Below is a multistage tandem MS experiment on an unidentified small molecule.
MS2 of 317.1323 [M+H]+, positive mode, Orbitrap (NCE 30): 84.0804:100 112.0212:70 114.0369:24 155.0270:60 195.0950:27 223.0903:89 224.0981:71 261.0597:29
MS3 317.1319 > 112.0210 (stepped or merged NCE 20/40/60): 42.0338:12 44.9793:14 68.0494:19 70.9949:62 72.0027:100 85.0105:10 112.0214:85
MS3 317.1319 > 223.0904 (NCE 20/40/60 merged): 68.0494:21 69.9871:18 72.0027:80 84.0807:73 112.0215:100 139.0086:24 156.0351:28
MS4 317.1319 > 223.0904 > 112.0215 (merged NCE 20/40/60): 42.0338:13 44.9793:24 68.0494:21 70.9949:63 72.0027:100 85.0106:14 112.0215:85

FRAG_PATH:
C17H21N2O2S+ -(C12H15NO2)-> C5H6NS+
C17H21N2O2S+ -(C6H6O)-> C11H15N2OS+ -(C6H9NO)-> C5H6NS+
Q: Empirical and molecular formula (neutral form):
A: C17H20N2O2S
Q: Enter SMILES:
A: Cc1nc(COc2ccccc2)sc1C(=O)NC1CCCC1
